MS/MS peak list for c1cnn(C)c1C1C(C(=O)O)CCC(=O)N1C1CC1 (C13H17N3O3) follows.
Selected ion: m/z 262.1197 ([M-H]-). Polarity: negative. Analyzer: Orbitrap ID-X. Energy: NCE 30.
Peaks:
M/Z  rel_int  Ion
135.0921  1.000  C8H11N2-
81.0453  0.259  C4H5N2-
218.1290  0.186  C12H16N3O-
262.1188  0.070  C13H16N3O3-
54.0344  0.034  C3H4N-
119.0610  0.023  C7H7N2-
